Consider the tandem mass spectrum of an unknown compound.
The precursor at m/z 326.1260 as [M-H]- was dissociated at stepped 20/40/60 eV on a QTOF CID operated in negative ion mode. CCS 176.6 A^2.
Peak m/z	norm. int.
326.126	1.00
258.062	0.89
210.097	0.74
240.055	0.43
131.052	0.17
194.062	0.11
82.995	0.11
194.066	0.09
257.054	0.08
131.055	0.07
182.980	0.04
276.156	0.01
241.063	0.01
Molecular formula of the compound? C16H25NO2S2. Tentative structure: CC(C)(C)C(NC(=O)CS(=O)C1CCCC1)c1cccs1.
